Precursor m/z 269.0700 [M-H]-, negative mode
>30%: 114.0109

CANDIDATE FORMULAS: C12H15ClN2O3 (+0.6 ppm), C10H17ClF2N2S (+1.4 ppm), C10H11FN4O4 (+3.1 ppm); 30 CHNOPSFCl formulas within 10 ppm
FORMULA: C12H15ClN2O3
FRAGMENTS: 114.0109 C5H5ClN-
RDBE: 6
SMILES: Cn1cc(Cl)cc1C(=O)N1CCCC(C(=O)O)C1
INSTRUMENT: Bruker timsTOF Pro 2
COLLISION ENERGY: 40 eV
CCS: 171.2
